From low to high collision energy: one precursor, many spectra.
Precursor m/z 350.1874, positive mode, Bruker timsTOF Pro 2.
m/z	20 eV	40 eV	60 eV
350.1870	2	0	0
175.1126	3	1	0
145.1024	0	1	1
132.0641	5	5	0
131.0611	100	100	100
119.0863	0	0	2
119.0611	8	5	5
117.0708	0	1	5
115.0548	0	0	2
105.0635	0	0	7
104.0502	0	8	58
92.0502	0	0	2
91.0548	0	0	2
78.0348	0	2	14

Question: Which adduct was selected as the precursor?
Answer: [M+H]+
Question: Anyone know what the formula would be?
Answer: C21H23N3O2
Question: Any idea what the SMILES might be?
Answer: Cc1ccc(C2(C(=O)NCc3cnn4ccccc34)CCOCC2)cc1
